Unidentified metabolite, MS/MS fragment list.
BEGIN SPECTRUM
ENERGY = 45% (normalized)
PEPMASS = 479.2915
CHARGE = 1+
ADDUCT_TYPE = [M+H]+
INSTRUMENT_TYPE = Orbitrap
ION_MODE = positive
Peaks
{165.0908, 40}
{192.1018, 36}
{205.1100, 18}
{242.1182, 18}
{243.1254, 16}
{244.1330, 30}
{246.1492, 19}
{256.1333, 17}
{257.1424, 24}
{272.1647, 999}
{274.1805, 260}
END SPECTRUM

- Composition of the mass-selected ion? C29H39N2O4+
- Assign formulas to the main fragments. 274.1805 C17H24NO2+; 272.1647 C17H22NO2+; 244.1330 C15H18NO2+; 192.1018 C11H14NO2+; 165.0908 C10H13O2+
- Identify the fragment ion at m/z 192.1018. C11H14NO2+
- What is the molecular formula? C29H38N2O4
- RDBE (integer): 12
- So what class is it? Alkaloids and derivatives / Emetine alkaloids
- Identify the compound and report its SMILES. CCC1CN2CCc3cc(OC)c(OC)cc3C2CC1CC1=NCCc2cc(OC)c(OC)cc21
